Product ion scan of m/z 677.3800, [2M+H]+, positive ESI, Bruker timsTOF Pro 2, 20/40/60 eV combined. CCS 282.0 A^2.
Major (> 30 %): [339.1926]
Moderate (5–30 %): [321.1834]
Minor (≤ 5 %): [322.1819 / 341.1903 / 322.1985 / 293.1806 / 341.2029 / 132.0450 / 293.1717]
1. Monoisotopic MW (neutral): 338.1855
2. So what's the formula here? C18H22N6O
3. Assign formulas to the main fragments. 339.1926 C18H23N6O+, 321.1834 C18H21N6+
4. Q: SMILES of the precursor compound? Cn1nnc2ccc(C(=O)Nc3cc(CC4CCCCC4)n[nH]3)cc21
